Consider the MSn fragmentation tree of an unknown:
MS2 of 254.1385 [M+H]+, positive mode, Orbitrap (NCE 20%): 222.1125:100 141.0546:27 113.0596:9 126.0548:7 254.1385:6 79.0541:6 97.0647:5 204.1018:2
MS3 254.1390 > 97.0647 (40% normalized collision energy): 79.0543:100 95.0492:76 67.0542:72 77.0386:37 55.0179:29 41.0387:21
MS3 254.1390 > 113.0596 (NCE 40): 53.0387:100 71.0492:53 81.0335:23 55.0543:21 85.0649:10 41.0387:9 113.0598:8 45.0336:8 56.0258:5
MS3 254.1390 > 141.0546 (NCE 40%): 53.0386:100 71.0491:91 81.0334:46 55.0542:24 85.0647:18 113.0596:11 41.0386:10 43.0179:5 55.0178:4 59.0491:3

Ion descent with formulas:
C13H20NO4+ -(C7H11NO3)-> C6H9O+
C13H20NO4+ -(C7H11NO2)-> C6H9O2+
C13H20NO4+ -(C6H11NO)-> C7H9O3+
1. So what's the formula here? C13H19NO4
2. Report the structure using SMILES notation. COC(=O)C1CCC1C(=O)NC1CC2CCC1O2
